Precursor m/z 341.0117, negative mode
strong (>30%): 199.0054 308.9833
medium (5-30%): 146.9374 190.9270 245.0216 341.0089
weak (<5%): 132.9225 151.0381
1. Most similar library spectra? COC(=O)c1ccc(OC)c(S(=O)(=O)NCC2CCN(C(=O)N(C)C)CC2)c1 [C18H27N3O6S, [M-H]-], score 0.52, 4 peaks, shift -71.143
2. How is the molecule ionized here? [M-H]-
3. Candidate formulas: C12H11ClN4O4S (+0.1 ppm), C11H11N4O5PS (+0.6 ppm), C17H7FO7 (+4.1 ppm); 68 CHNOPSFCl formulas within 5 ppm
4. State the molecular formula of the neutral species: C12H11ClN4O4S
5. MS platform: Orbitrap ID-X
6. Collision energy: NCE 15
